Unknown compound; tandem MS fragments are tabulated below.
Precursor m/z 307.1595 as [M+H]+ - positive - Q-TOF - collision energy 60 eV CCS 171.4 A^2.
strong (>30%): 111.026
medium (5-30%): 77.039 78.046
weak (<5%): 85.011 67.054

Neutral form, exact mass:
306.1514
Precursor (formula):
C15H23N4OS+
Fragment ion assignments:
111.026 C6H7S+; 78.046 C6H6+; 77.039 C6H5+
The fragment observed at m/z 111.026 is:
C6H7S+
Anyone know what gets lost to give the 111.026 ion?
C9H16N4O
Neutral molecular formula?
C15H22N4OS
Unsaturation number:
7
Groups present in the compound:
tertiary amine; aniline nitrogen; piperidine; thiophene
Proposed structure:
Cc1ccc(CN2CCC(c3nc(N(C)C)no3)CC2)s1
